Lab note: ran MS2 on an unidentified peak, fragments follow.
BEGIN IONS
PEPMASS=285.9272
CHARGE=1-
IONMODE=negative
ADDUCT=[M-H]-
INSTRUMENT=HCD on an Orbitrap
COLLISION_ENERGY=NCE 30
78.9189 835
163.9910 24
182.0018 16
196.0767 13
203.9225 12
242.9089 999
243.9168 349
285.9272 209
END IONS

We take [M-H]-, so the intact neutral weighs 285.9272 + 1.0073 = 286.9345 Da.
Elemental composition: C10H7BrClNO2, -1.4 ppm, RDBE 7.
Main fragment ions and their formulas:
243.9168 C8H4BrClNO-, loss of ketene (C2H2O)
242.9089 C8H3BrClNO-, loss of C2H3O
78.9189 Br-, loss of C10H6ClNO2; bromide
The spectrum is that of 5-Bromo-4-chloro-3-indolyl acetate, C10H7BrClNO2, SMILES CC(=O)Oc1c[nH]c2ccc(Br)c(Cl)c12.
